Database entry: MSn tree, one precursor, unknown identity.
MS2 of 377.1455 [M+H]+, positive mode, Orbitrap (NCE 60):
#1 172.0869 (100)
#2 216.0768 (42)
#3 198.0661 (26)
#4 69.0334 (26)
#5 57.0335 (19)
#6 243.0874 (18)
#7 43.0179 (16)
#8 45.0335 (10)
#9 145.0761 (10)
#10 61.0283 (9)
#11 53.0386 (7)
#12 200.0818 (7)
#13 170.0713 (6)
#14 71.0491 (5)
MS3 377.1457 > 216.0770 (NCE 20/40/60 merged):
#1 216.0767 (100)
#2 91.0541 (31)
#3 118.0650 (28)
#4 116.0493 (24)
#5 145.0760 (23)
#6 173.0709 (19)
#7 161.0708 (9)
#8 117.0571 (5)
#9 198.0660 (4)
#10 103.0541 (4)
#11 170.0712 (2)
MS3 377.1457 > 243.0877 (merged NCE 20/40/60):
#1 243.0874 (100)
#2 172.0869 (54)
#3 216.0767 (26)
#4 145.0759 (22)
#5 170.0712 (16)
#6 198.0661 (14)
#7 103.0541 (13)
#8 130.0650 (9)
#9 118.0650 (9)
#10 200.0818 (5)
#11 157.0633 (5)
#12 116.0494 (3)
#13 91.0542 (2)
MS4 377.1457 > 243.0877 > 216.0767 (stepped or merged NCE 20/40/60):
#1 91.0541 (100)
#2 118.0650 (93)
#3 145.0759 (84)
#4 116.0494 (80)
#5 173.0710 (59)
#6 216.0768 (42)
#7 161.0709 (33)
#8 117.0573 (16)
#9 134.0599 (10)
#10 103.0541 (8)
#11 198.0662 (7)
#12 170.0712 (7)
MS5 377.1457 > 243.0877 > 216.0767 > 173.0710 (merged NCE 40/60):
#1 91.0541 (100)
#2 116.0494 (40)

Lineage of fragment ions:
C17H21N4O6+ -(C5H10O4)-> C12H11N4O2+ -(CHN)-> C11H10N3O2+ -(CHNO)-> C10H9N2O+
FORMULA	C17H20N4O6
CLASS	Alloxazines and isoalloxazines
NP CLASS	Alkaloids; Pseudoalkaloids; pteridine alkaloids
SMILES	Cc1cc2nc3c(=O)[nH]c(=O)nc-3n(CC(O)C(O)C(O)CO)c2cc1C
NAME	riboflavin
REPORTED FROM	Eremothecium gossypii, Homo sapiens, Formica polyctena and others
